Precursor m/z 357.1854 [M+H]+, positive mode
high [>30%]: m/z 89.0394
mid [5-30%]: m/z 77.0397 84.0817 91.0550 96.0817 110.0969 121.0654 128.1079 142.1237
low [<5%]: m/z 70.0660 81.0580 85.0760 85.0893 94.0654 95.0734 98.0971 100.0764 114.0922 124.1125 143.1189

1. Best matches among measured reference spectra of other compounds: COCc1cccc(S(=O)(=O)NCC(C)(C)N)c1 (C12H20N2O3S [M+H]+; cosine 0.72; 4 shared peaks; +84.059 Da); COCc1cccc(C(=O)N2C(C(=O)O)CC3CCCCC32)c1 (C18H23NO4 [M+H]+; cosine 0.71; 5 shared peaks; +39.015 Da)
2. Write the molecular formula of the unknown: C17H28N2O4S
3. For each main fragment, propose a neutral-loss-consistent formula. 128.1079 C7H14NO+, 121.0654 C8H9O+, 89.0394 C7H5+
4. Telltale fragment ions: 100.0764 = methylene-morpholinium; 91.0550 = benzyl/tropylium; 77.0397 = phenyl
5. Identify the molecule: N-{2-[(2R,6S)-2,6-dimethylmorpholin-4-yl]ethyl}-3-(methoxymethyl)-N-methylbenzene-1-sulfonamide
6. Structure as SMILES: COCc1cccc(S(=O)(=O)N(C)CCN2CC(C)OC(C)C2)c1
7. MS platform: Bruker timsTOF Pro 2
8. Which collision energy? 60 eV
9. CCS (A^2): 184.7
